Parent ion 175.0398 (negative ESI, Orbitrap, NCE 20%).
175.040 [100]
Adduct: [M-H]-
Formula: C10H8O3
Precursor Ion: C10H7O3-
